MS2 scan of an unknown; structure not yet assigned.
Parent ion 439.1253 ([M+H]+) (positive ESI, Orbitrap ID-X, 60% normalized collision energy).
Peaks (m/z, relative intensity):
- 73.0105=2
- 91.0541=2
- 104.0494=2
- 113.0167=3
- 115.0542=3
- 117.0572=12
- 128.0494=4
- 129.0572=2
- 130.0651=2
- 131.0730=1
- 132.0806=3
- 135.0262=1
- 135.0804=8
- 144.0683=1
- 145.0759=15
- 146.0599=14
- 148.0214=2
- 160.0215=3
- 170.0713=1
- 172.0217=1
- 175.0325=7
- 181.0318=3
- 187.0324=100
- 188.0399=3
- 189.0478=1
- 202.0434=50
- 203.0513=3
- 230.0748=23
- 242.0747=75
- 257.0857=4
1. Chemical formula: C22H22N4O2S2
2. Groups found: sulfonamide, benzene ring, imidazole
3. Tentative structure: CCc1nn2c(CNS(=O)(=O)c3ccc4c(c3)CCC4)c(-c3ccccc3)nc2s1
4. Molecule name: N-({2-ETHYL-6-PHENYLIMIDAZO[2,1-B][1,3,4]THIADIAZOL-5-YL}METHYL)-2,3-DIHYDRO-1H-INDENE-5-SULFONAMIDE
